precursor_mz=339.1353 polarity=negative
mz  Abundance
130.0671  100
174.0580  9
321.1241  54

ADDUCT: [M-H]-
NEUTRAL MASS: 340.1423
CANDIDATE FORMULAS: C19H20N2O4 (+0.8 ppm), C16H27ClF2OS (-4.0 ppm), C14H20F4N2O3 (+4.6 ppm), C14H29ClN2OS2 (+4.7 ppm); 64 CHNOPSFCl formulas within 10 ppm
FORMULA: C19H20N2O4
SMILES: O=C(NCCc1ccc2c(c1)OCO2)NC1c2ccccc2CC1O
INSTRUMENT: Bruker timsTOF Pro 2
COLLISION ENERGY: 20 eV
CCS: 186.2
